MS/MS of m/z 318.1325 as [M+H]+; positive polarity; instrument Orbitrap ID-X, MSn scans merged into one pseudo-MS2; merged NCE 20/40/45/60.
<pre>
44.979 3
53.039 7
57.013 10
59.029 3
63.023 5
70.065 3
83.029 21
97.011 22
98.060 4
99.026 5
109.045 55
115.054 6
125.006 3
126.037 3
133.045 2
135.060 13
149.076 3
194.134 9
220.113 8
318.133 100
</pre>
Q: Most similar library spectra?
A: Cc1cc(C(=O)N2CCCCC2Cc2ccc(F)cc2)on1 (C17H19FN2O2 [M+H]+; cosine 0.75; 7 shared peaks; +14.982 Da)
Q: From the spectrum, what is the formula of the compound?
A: C18H20FNOS
Q: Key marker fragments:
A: 109.045 = fluorobenzyl
Q: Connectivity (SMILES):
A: Fc1ccc(C2CCCCN(C(=O)Cc3cccs3)C2)cc1
